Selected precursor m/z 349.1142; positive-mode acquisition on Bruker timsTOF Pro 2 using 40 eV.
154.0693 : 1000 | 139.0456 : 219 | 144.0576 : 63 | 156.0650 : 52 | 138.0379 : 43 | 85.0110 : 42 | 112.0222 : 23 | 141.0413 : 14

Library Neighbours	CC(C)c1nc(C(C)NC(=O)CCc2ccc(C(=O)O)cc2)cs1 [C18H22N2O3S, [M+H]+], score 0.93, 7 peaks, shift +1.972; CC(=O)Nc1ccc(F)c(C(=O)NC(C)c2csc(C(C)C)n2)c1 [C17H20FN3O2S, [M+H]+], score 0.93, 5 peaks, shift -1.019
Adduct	[M+H]+
Neutral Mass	348.1063
Candidate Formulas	C18H21ClN2OS (+1.8 ppm), C8H13F5N8O2 (-3.6 ppm), C14H19F2N2O4P (+5.4 ppm), C13H13FN8O3 (-7.3 ppm); 98 CHNOPSFCl formulas within 10 ppm
Formula	C18H21ClN2OS
Fragments	154.0693 C8H12NS+; 139.0456 C7H9NS+; 138.0379 C7H8NS+
Name	2-(3-chlorophenyl)-N-{1-[2-(propan-2-yl)-1,3-thiazol-4-yl]ethyl}cyclopropane-1-carboxamide
Smiles	CC(C)c1nc(C(C)NC(=O)C2CC2c2cccc(Cl)c2)cs1
